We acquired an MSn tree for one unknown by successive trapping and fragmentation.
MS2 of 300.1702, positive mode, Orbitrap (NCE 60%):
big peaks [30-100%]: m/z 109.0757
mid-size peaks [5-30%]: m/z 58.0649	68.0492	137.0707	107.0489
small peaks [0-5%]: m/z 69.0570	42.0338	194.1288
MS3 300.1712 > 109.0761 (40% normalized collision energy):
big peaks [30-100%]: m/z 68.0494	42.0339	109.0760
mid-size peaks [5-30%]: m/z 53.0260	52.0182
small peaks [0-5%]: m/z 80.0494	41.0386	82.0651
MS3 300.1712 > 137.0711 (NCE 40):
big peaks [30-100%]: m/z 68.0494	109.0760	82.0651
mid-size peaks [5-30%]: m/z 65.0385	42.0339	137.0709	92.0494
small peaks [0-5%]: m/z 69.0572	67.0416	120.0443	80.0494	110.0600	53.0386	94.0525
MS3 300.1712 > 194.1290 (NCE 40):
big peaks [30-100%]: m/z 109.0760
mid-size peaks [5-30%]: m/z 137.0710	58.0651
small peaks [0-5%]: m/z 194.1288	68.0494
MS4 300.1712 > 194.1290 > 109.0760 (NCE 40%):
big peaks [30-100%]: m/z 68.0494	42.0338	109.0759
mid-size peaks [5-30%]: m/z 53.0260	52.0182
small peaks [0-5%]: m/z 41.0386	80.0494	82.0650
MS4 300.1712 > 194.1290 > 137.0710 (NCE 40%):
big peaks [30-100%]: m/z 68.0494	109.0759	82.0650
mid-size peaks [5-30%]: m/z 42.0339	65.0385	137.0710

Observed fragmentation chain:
C17H22N3O2+ -(C11H13NO2)-> C6H9N2+
C17H22N3O2+ -(C10H13NO)-> C7H9N2O+
C17H22N3O2+ -(C7H6O)-> C10H16N3O+ -(C4H7NO)-> C6H9N2+
C17H22N3O2+ -(C7H6O)-> C10H16N3O+ -(C3H7N)-> C7H9N2O+
Adduct: [M+H]+
Formula: C17H21N3O2
Smiles: Cc1n[nH]c(C)c1CC(=O)N1Cc2ccccc2OC(C)C1
